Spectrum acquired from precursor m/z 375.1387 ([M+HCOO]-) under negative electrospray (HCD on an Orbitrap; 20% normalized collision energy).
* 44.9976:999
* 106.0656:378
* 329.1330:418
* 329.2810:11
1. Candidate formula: C18H22N2O2S
2. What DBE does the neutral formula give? 9
3. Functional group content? urea, benzene ring, thiophene
4. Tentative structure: Cc1ccccc1NC(=O)NCC1(c2cccs2)CCOCC1
